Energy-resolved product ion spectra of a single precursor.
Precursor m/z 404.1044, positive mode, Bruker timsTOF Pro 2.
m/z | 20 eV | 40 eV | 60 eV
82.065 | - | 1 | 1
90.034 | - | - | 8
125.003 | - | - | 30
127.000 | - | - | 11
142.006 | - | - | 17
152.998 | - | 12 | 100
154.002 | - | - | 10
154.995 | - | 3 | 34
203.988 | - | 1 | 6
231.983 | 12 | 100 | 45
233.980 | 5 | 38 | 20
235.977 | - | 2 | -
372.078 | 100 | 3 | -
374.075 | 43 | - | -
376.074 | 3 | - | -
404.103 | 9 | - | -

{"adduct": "[M+H]+", "fragments": "372.078 C15H19ClN3O4S+; 231.983 C8H7ClNO3S+", "formula": "C16H22ClN3O5S", "smiles": "COC(=O)N1CCC(CNC(=O)c2ccc(Cl)c(NS(C)(=O)=O)c2)CC1"}
